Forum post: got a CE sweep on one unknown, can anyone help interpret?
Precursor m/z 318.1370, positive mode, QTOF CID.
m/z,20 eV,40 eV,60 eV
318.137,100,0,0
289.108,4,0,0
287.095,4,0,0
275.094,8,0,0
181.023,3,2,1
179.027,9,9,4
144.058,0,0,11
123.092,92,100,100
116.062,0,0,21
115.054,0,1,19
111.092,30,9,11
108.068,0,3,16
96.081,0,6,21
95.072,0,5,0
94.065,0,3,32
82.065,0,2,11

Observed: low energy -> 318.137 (C17H21ClN3O+) base peak; high energy -> 123.092 (C7H11N2+) base peak.
adduct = [M+H]+
fragments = 123.092 C7H11N2+; 116.062 C9H8+; 115.054 C9H7+; 111.092 C6H11N2+; 108.068 C6H8N2+; 94.065 C6H8N+; 82.065 C5H8N+
formula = C17H20ClN3O
smiles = Cc1nn(C)c(C)c1CNCC1=Cc2cc(Cl)ccc2OC1
